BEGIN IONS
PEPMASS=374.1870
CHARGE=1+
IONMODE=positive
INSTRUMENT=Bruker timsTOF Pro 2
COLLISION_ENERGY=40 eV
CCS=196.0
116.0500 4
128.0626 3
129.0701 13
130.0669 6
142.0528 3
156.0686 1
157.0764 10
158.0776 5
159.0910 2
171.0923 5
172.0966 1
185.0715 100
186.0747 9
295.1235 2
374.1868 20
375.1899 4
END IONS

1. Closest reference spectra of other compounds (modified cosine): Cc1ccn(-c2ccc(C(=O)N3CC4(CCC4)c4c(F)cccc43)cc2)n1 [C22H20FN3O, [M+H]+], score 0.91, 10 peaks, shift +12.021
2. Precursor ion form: [M+H]+
3. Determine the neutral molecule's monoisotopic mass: 373.1790
4. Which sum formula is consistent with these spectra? C23H23N3O2
5. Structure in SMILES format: Cn1cc(-c2ccc(C(=O)N3CCOC4(CCc5ccccc54)C3)cc2)cn1
